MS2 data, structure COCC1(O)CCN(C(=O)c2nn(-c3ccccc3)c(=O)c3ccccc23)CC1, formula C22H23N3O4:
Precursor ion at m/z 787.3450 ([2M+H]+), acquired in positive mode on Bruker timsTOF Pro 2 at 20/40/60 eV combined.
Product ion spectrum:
394.1767:100[C22H24N3O4+] 249.0664:31[C15H9N2O2+] 376.1659:24[C22H22N3O3+] 344.1398:12[C21H18N3O2+] 278.0927:8[C16H12N3O2+] 96.0807:5[C6H10N+] 221.0717:3[C14H9N2O+]
CCS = 273.1
